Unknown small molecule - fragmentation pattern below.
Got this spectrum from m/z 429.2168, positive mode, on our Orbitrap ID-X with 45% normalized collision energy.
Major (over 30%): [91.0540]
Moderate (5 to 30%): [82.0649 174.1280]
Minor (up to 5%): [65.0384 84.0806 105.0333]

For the [M+H]+ case the neutral comes to 429.2168 - 1.0073 = 428.2095 Da.
60 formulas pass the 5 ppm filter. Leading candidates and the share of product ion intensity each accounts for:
C17H26F2N8O3 -0.2 ppm, 100%
C19H32N4O5S +0.4 ppm, 100%
C22H29ClN6O +0.9 ppm, 100%
C27H28N2O3 -1.1 ppm, 100%
Tie-break: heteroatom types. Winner C27H28N2O3 (-1.1 ppm, RDBE 15); runner-up C17H26F2N8O3 needs more element kinds.
Annotated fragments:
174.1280 C12H16N+, loss of C15H13NO3
105.0333 C7H5O+, loss of C20H24N2O2; benzoyl
91.0540 C7H7+, loss of C20H22N2O3; benzyl/tropylium
82.0649 C5H8N+, loss of C22H21NO3
Cleavage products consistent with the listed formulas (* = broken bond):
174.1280 *C1CCN(Cc2ccccc2)CC1
105.0333 *C(=O)c1ccccc1
91.0540 *Cc1ccccc1
82.0649 *C1CCN(*)CC1
The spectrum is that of AdipoRon, C27H28N2O3, SMILES O=C(COc1ccc(C(=O)c2ccccc2)cc1)NC1CCN(Cc2ccccc2)CC1.
What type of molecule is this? Benzophenones
